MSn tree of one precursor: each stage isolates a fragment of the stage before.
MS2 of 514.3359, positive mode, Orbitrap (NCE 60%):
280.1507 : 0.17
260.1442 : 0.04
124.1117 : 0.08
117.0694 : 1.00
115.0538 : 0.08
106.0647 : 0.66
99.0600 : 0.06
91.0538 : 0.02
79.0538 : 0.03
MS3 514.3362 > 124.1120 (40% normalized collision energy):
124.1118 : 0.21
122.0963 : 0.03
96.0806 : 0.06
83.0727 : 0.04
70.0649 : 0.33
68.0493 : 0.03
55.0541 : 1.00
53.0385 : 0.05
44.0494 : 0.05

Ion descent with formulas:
C29H42F2N5O+ -(C21H28F2N4O)-> C8H14N+
adduct: [M+H]+
formula: C29H41F2N5O
smiles: Cc1nnc(C(C)C)n1C1CC2CCC(C1)N2CCC(NC(=O)C1CCC(F)(F)CC1)c1ccccc1
name: Maraviroc
